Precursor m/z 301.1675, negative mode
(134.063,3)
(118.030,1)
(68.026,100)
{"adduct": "[M-H]-", "candidate_formulas": "C16H22N4O2 (+1.7 ppm), C11H22F4N4O (+6.0 ppm), C15H26O6 (+6.1 ppm); 16 CHNOPSFCl formulas within 10 ppm", "formula": "C16H22N4O2", "smiles": "CC(C)Oc1cccc(C(C)NC(=O)CCn2cncn2)c1", "instrument": "Bruker timsTOF Pro 2", "collision_energy": "60 eV", "ccs": "176.4"}
